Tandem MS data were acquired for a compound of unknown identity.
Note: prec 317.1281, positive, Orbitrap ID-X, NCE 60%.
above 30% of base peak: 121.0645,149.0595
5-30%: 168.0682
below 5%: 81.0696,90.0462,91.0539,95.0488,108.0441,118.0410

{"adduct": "[M+H]+", "neutral_mass": "316.1212", "precursor_ion": "C20H17N2O2+", "fragments": "168.0682 C11H8N2+; 149.0595 C9H9O2+; 121.0645 C8H9O+; 118.0410 C8H6O+; 91.0539 C7H7+", "diagnostic_ions": "91.0539 = benzyl/tropylium", "formula": "C20H16N2O2", "rdbe": "14", "groups": "ester, benzene ring, imidazole", "smiles": "CC(=O)Oc1ccc(Cn2cnc3cc4ccccc4cc32)cc1"}
